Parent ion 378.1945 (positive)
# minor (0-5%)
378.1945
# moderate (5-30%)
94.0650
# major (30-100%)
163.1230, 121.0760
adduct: [M+NH4]+
candidate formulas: C10H23ClF2N8O2 (+1.7 ppm), C16H26FN2O4P (-2.1 ppm), C17H26ClFN2O3 (-2.6 ppm), C18H24N4O2S (-3.7 ppm), C9H26FN8O2PS (-4.0 ppm); 37 CHNOPSFCl formulas within 5 ppm
formula: C18H24N4O2S
rdbe: 9
smiles: CC(C)(c1ccccc1)c1nnc(NC(=O)N2CCCC(CO)C2)s1
instrument: Orbitrap ID-X
collision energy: stepped or merged NCE 20/30/60
